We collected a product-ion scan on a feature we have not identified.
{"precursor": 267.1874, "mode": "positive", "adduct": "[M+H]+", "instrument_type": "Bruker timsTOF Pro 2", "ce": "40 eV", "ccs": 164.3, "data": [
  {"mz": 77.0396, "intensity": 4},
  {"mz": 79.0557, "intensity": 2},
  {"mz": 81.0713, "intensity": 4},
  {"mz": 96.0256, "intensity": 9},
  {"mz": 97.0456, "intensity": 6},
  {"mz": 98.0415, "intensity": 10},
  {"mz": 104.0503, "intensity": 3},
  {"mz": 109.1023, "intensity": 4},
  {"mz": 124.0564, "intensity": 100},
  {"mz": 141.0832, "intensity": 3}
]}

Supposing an [M+H]+ ion, M works out to 267.1874 - 1.0073 = 266.1801 Da.
9 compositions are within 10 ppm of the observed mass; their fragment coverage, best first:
C15H23FN2O +2.6 ppm, 100%
C10H26N4O2S +9.3 ppm, 82%
C18H22N2 +6.9 ppm, 12%
C10H26N4O2S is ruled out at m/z 98.0415, a fragment that C15H23FN2O explains as C5H5FN+.
Highest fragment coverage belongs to C15H23FN2O, which deviates by +2.6 ppm and has RDBE 5.
Explaining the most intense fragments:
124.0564 C7H7FN+, loss of C8H17NO
109.1023 C8H13+, loss of C7H11FN2O
98.0415 C5H5FN+, loss of C10H19NO
96.0256 C5H3FN+, loss of C10H21NO
81.0713 C6H9+, loss of C9H15FN2O
Confirmed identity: 1-[1-({[1-(5-fluoropyridin-3-yl)ethyl]amino}methyl)cyclopropyl]-2-methylpropan-1-ol, C15H23FN2O, CC(NCC1(C(O)C(C)C)CC1)c1cncc(F)c1
